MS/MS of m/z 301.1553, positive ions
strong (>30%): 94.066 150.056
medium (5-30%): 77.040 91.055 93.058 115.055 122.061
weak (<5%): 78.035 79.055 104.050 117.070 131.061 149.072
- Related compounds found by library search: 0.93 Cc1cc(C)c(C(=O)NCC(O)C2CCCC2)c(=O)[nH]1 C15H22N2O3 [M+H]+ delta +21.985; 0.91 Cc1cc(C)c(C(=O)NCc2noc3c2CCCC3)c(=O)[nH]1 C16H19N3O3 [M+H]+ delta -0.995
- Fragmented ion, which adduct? [M+H]+
- Composition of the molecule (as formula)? C17H20N2O3
- Anyone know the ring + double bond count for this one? 9
- Structure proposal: Cc1cc(C)c(C(=O)NCC(O)Cc2ccccc2)c(=O)[nH]1
- What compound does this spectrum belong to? N-(2-hydroxy-3-phenylpropyl)-4,6-dimethyl-2-oxo-1,2-dihydropyridine-3-carboxamide
- MS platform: Bruker timsTOF Pro 2
- Energy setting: 60 eV
- CCS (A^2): 171.5
